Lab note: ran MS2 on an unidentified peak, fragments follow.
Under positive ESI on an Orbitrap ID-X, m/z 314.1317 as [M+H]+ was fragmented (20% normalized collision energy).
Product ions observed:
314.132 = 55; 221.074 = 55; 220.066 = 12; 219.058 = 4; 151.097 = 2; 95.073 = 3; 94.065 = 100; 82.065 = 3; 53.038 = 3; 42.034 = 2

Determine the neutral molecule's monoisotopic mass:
313.1249
Determine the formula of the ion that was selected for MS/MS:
C17H20N3OS+
Main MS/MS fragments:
221.074 C11H13N2OS+; 220.066 C11H12N2OS+; 219.058 C11H11N2OS+; 95.073 C6H9N+; 94.065 C6H8N+; 82.065 C5H8N+; 53.038 C4H5+
What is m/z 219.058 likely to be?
C11H11N2OS+
What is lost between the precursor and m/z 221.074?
C6H7N
Suggest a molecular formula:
C17H19N3OS
Unsaturation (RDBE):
10
Substructure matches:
thiophene; pyrimidine
2D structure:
Cc1ccc(C)n1-n1c(C)nc2sc3c(c2c1=O)CCCC3
Name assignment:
3-(2,5-dimethylpyrrol-1-yl)-2-methyl-5,6,7,8-tetrahydro-[1]benzothiolo[2,3-d]pyrimidin-4-one
